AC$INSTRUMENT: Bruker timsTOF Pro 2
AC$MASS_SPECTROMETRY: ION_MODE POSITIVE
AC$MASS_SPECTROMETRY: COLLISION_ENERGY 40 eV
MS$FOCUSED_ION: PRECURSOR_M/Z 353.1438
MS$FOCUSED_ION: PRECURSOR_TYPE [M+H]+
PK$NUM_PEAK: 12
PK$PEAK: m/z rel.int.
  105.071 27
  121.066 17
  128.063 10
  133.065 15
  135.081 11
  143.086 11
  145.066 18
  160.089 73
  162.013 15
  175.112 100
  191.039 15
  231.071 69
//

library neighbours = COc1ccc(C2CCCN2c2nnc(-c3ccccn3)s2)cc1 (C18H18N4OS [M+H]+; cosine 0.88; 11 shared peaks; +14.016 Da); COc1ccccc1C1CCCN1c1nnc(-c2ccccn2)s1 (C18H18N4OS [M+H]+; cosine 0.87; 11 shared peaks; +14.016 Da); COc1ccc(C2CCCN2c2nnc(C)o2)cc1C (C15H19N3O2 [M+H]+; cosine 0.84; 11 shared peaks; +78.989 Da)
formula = C19H20N4OS
fragments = 231.071 C11H11N4S+, 191.039 C8H7N4S+, 175.112 C12H15O+, 162.013 C7H4N3S+, 145.066 C10H9O+, 133.065 C9H9O+, 121.066 C8H9O+, 105.071 C8H9+
groups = methoxy; benzene ring; pyridine; pyrrolidine
smiles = C1(c2ccc(OC)c(C)c2)CCCN1c1nnc(-c2ccccn2)s1
